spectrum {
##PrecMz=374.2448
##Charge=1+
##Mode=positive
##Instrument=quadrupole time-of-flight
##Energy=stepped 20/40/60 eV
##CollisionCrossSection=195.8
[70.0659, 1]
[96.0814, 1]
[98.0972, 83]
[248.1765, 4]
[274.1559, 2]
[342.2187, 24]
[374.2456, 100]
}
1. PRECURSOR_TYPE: [M+H]+
2. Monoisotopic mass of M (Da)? 373.2365
3. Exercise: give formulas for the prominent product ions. 342.2187 C20H28N3O2+, 248.1765 C14H22N3O+, 98.0972 C6H12N+
4. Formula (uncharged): C21H31N3O3
5. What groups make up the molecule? amide, methoxy, tertiary amine, benzene ring, piperidine
6. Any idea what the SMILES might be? N(C(=O)CN1CCCCC1)c1cc(NC(=O)CC2(OC)CCC2)ccc1C
